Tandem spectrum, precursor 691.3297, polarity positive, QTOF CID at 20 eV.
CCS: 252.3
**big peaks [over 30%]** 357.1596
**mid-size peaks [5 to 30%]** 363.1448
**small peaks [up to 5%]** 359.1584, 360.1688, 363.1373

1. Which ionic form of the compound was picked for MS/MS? [2M+Na]+
2. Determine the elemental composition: C18H23FN2O3
3. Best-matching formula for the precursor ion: C36H46F2N4NaO6+
